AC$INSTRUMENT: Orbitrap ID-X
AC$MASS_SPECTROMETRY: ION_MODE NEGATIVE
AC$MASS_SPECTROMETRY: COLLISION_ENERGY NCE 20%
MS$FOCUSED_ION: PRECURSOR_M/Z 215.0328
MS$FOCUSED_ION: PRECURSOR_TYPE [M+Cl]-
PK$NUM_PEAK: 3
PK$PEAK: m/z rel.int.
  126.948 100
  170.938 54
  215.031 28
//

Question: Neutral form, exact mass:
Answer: 180.0634
Question: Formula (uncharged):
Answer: C6H12O6
Question: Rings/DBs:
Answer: 1
